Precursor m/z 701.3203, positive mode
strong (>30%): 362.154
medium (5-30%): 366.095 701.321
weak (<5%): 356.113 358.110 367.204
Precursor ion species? [2M+Na]+. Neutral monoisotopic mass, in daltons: 339.1646. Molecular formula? C18H23F2NO3. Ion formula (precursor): C36H46F4N2NaO6+. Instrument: Bruker timsTOF Pro 2. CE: 20 eV. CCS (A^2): 262.3.
